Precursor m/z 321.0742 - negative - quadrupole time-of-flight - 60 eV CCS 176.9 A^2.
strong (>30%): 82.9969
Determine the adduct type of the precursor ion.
[M-H]-
Formula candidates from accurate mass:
C12H19O8P (-0.9 ppm), C15H18N2O2S2 (+1.6 ppm), C15H15FN2O3S (+8.5 ppm); 83 CHNOPSFCl formulas within 10 ppm
Chemical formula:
C15H18N2O2S2
Functional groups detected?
amide, thiophene
Which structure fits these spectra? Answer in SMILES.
CC(C)C(CNC(=O)c1cccs1)NC(=O)c1cccs1
